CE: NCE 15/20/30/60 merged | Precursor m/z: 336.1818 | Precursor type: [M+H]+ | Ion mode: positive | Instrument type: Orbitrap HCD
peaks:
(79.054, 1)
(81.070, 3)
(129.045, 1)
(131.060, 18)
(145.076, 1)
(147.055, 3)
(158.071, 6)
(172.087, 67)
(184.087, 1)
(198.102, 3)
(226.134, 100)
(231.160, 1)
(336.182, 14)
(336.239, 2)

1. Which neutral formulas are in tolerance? C19H21N5O (-0.3 ppm), C16H27F2NO2S (+4.4 ppm), C8H24ClF2N9O (-4.5 ppm); 13 CHNOPSFCl formulas within 5 ppm
2. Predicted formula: C19H21N5O
3. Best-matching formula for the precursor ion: C19H22N5O+
4. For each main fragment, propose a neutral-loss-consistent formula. 226.134 C14H16N3+; 198.102 C12H12N3+; 172.087 C10H10N3+; 158.071 C9H8N3+; 131.060 C8H7N2+
5. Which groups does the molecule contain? benzene ring; piperidine; pyrimidine
6. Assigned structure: Cc1cnc(OCC2CCCN(c3cnc4ccccc4n3)C2)nc1
